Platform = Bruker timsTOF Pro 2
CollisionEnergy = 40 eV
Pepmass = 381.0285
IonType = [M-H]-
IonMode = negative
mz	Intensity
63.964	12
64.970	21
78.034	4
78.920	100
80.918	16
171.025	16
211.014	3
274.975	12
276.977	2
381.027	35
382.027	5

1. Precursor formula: C16H18BrN2O2S-
2. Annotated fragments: 78.920 Br-; 64.970 HO2S-; 63.964 O2S-
3. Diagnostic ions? 78.920 = bromide
4. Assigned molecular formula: C16H19BrN2O2S
5. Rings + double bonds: 8
6. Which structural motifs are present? sulfonamide; benzene ring; pyridine; aryl bromide
7. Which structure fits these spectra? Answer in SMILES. Cc1cc(S(=O)(=O)NCc2cccnc2)c(C(C)C)cc1Br
